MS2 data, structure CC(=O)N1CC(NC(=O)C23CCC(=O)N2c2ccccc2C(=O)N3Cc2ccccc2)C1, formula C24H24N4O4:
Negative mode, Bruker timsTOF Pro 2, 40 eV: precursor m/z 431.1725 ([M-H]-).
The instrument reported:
- large, > 30 %: 196.0521 [C11H6N3O-] 198.0435 [C11H6N2O2-] 233.0717 [C15H9N2O-] 314.1308 [C20H16N3O-] 373.1674 [C22H21N4O2-]
- medium, 5–30 %: 158.0617 [C10H8NO-] 159.0584 184.0402 [C11H6NO2-] 197.0727 [C12H9N2O-] 199.0749 210.0945 [C14H12NO-] 223.0815 233.1037 [C11H13N4O2-] 235.0870 [C15H11N2O-] 290.1468 331.1536 343.1509 361.1671 [C21H21N4O2-] 373.1563 [C23H21N2O3-] 431.1704 [C24H23N4O4-]
Collision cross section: 212.0
